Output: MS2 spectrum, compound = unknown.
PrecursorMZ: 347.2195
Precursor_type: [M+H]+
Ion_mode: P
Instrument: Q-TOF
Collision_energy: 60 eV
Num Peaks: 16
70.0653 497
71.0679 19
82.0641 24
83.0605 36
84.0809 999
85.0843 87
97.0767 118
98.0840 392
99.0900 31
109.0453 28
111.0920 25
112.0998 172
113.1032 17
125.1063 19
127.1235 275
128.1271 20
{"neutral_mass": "346.2117", "formula": "C17H26N6O2", "rdbe": "8", "groups": "amide, tertiary amine, aniline nitrogen, nitrile, piperazine", "smiles": "CCN1CCN(CC(=O)N2CCN(c3oc(C)nc3C#N)CC2)CC1"}
